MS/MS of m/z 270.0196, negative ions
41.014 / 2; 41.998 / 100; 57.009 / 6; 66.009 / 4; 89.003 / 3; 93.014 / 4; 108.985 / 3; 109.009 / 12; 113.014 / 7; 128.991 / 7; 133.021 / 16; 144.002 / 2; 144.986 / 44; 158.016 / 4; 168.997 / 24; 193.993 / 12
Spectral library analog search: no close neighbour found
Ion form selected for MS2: [M-H]-
Formula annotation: C9H7ClFN5O2
Fragment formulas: 193.993 C8H2ClFN3-; 168.997 C7H3ClFN2-; 133.021 C7H2FN2-; 128.991 C6H3ClF-; 41.998 CNO-
What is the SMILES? Nc1nonc1C(=Nc1ccc(F)c(Cl)c1)NO
Which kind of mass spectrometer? Orbitrap ID-X
CE: 60% (normalized)
